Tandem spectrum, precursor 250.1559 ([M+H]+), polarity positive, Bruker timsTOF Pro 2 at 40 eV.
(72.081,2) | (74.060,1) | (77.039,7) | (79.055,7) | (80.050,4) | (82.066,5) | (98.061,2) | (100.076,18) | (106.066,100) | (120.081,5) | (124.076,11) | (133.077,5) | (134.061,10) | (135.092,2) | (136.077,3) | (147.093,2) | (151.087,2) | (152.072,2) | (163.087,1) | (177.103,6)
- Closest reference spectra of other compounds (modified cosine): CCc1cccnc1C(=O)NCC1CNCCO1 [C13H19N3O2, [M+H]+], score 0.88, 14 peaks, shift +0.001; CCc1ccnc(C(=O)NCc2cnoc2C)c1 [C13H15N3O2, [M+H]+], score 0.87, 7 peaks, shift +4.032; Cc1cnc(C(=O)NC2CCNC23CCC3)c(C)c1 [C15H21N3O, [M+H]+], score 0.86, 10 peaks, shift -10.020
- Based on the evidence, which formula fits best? C13H19N3O2
- Write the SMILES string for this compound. CCc1ccnc(C(=O)NCC2CNCCO2)c1
- Give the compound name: 4-ethyl-N-[(morpholin-2-yl)methyl]pyridine-2-carboxamide
